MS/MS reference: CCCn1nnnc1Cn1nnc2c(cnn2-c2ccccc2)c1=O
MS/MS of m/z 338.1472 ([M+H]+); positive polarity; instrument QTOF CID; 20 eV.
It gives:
**30-100%** 171.056 226.073 198.067 338.148
**5-30%** 143.060 169.040 170.072 116.050
CCS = 181.1
